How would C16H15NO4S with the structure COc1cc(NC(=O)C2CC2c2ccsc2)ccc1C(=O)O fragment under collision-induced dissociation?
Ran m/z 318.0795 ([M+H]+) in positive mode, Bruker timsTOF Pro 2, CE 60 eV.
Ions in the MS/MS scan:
strong (>30%): 77.040 79.055 89.040 92.050 107.038 107.050 123.027 133.012 135.032 150.056
medium (5-30%): 79.043 97.012 120.045 150.015 151.022
CCS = 181.9
